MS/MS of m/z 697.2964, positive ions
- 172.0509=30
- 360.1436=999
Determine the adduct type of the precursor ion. [2M+Na]+
Uncharged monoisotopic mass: 337.1539
So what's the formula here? C18H19N5O2
Which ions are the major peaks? 360.1436 C18H19N5NaO2+
What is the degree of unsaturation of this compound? 12
Molecular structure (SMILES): C1c2ccccc2CNC1CNC(=O)c1cc(-c2ccn(C)n2)on1
Instrument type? Bruker timsTOF Pro 2
CE: 40 eV
Collision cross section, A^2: 275.7
